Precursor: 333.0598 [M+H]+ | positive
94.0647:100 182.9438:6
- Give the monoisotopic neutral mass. 332.0524
- Candidate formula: C16H17BrN2O
- Present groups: amide, benzene ring, aryl bromide
- Can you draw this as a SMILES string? c1ccc(C(=O)N(Cc2cccn2C)C2CC2)c(Br)c1
- Which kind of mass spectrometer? Orbitrap ID-X
- Energy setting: NCE 20
